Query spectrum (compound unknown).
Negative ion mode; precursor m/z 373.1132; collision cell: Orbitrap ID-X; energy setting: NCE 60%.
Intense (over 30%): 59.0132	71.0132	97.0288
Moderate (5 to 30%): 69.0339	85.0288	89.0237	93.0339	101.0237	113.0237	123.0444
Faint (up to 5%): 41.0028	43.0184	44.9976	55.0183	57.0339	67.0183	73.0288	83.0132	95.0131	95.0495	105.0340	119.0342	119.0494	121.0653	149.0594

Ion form [M-H]-; neutral M computed as 373.1132 + 1.0073 = 374.1205.
Within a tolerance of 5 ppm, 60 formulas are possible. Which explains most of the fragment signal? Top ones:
C15H17F3N4O4 +0.8 ppm, 100%
C13H14N10O4 +1.4 ppm, 100%
C16H22O10 -2.2 ppm, 100%
Tied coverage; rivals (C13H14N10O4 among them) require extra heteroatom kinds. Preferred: C16H22O10, -2.2 ppm, RDBE 6.
Explaining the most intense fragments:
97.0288 C5H5O2-, loss of C11H16O8
89.0237 C3H5O3-, loss of C13H16O7
71.0132 C3H3O2-, loss of C13H18O8
69.0339 C4H5O-, loss of C12H16O9
59.0132 C2H3O2-, loss of C14H18O8; acetate or sugar cross-ring ion
Literature-reported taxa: Sinoadina racemosa
We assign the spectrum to Secologanic acid, formula C16H22O10, SMILES C=CC1C(OC2OC(CO)C(O)C(O)C2O)OC=C2C(=O)OC(O)CC21.
